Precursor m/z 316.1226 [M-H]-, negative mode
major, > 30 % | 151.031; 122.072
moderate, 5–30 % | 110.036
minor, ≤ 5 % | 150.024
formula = C15H16FN5O2
fragments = 151.031 C7H4FN2O-; 122.072 C6H8N3-; 110.036 C4H4N3O-
smiles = Cc1nnc(C2OCCC2CNc2nc3cccc(F)c3o2)[nH]1
instrument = Bruker timsTOF Pro 2
collision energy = 60 eV
ccs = 175.7
